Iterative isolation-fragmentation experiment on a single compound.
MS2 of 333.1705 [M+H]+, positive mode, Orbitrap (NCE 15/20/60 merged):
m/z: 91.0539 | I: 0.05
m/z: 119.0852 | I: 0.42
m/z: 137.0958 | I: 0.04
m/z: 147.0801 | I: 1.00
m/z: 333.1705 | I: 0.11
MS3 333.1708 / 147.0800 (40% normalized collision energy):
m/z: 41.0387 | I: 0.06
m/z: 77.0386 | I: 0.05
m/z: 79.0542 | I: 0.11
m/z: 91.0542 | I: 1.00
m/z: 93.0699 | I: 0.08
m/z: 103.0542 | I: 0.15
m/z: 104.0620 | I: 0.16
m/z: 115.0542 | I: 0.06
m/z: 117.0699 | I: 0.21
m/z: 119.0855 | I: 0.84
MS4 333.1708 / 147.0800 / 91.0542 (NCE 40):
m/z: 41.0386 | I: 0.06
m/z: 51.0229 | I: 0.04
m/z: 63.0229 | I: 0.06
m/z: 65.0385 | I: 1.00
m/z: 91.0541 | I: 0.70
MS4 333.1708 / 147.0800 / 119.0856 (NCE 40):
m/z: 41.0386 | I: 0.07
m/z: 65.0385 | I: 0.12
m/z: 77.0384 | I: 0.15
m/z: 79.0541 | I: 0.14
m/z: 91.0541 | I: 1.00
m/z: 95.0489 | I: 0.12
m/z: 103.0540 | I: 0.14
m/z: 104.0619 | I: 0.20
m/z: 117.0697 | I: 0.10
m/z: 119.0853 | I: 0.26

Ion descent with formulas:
C20H21N4O+, minus C10H10N4 gives C10H11O+, minus C3H4O gives C7H7+
C20H21N4O+, minus C10H10N4 gives C10H11O+, minus CO gives C9H11+
So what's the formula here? C20H20N4O
Give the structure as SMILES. c1(C(=O)NCc2nccnc2-c2cccnc2)c(C)cc(C)cc1C
